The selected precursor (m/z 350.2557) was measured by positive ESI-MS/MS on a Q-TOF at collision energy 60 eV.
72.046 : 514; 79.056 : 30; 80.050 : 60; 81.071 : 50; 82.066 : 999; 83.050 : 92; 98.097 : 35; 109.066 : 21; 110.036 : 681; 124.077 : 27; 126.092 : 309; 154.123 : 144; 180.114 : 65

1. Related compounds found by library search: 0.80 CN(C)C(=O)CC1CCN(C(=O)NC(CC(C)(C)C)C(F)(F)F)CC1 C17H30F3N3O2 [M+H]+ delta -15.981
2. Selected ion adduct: [M+H]+
3. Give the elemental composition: C18H31N5O2
4. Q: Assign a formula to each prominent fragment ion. 110.036 C4H4N3O+; 82.066 C5H8N+; 72.046 C3H6NO+
5. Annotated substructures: amide, urea, piperidine, pyrazole
6. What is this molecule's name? 4-[(dimethylcarbamoyl)methyl]-N-[1-(3-methylbutyl)-1H-pyrazol-3-yl]piperidine-1-carboxamide
7. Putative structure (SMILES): CC(C)CCn1ccc(NC(=O)N2CCC(CC(=O)N(C)C)CC2)n1
